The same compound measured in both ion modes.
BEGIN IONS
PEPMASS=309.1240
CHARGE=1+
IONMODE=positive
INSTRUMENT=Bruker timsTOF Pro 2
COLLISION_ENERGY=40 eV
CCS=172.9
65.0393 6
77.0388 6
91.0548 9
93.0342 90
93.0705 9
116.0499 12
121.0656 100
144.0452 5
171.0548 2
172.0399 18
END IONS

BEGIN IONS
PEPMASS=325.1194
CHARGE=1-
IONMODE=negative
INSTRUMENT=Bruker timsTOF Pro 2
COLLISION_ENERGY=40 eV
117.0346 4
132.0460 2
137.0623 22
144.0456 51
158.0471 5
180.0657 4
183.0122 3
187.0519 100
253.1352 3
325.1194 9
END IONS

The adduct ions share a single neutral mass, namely 326.1273 from 309.1240 as [M+H-H2O]+, 326.1267 from 325.1194 as [M-H]-.
1. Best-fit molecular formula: C18H18N2O4
2. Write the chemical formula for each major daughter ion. from the [M-H]- precursor, 187.0519 C10H7N2O2-, 180.0657 C9H10NO3-, 144.0456 C9H6NO-, 137.0623 C8H9O2-, 117.0346 C8H5O-
3. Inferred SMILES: O=C(NC1C2CCC(C2)C1C(=O)O)c1coc(-c2ccccc2)n1
